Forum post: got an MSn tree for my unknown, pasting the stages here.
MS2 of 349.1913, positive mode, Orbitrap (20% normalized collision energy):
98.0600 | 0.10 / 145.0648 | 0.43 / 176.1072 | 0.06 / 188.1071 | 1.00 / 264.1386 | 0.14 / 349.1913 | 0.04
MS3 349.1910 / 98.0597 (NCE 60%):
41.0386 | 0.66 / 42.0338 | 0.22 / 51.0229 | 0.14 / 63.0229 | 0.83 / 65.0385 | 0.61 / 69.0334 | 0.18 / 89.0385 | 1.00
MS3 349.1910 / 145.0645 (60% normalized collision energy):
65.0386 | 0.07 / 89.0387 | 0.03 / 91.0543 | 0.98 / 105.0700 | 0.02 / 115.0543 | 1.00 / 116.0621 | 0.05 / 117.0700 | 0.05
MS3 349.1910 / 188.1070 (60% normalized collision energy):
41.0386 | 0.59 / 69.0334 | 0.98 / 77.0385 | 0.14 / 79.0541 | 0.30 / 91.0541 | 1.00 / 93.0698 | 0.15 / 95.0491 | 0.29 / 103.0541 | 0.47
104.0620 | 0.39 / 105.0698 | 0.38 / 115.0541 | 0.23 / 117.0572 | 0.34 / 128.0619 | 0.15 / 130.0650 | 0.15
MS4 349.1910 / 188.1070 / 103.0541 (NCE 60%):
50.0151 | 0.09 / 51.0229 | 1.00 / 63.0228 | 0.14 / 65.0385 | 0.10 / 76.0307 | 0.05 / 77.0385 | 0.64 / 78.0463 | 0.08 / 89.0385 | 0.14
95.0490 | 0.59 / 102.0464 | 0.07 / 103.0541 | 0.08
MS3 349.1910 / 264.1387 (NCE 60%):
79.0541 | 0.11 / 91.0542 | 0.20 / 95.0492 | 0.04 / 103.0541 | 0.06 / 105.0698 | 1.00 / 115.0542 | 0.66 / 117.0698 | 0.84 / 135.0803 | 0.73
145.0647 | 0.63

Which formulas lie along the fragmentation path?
C22H25N2O2+, minus C17H17NO gives C5H8NO+
C22H25N2O2+, minus C12H16N2O gives C10H9O+
C22H25N2O2+, minus C10H11NO gives C12H14NO+, minus C4H7NO gives C8H7+
C22H25N2O2+, minus C4H7NO gives C18H18NO+
Question: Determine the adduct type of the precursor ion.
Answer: [M+H]+
Question: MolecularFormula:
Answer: C22H24N2O2
Question: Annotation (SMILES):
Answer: O=C(NCc1ccc(CN2CCCC2=O)cc1)c1cccc2c1CCC2
